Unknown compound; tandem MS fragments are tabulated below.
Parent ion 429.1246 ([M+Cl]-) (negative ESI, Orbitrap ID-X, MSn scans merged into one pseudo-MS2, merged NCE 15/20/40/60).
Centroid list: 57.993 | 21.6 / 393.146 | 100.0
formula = C20H19FN6O2
smiles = O=C(NO)c1cnc(N2CC3C(C2)C3NCc2ccc3cc(F)ccc3n2)nc1
name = Nanatinostat
